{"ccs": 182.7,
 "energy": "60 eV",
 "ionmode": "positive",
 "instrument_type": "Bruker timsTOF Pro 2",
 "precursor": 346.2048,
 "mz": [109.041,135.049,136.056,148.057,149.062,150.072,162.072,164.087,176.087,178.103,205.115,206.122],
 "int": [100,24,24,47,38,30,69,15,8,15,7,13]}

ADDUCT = [M+H]+
FORMULA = C18H24FN5O
GROUPS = amide, tertiary amine, aniline nitrogen, benzene ring, piperazine, pyrazole, aryl fluoride
SMILES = Cc1[nH]ncc1C(=O)NC(C)c1cc(F)ccc1N1CCN(C)CC1
